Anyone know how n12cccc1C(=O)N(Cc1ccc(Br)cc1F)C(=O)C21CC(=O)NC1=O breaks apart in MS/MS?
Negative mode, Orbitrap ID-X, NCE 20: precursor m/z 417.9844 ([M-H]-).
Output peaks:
**intense** 374.977 [C16H9BrFN2O3-],417.983 [C17H10BrFN3O4-],188.022 [C9H4N2O3-]
**moderate** 261.950 [C11H5BrNO2-],281.956,217.961,310.981 [C15H8BrN2O-]
**faint** 346.982,354.970,253.962 [C10H6BrFNO-],326.976,78.919 [Br-]
